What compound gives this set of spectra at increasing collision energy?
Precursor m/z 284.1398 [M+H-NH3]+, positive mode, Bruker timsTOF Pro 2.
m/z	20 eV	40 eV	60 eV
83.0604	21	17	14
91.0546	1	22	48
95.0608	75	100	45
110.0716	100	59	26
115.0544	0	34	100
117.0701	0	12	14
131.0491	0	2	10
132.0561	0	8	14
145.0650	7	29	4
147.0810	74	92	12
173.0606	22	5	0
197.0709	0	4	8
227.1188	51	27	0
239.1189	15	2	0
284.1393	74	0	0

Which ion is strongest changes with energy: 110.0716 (C5H8N3+) at the low end, 115.0544 (C9H7+) at the high end.
Formula: C16H20N4O2
Smiles: COc1cccc2c1CCC2(N)C(=O)NCc1cnn(C)c1
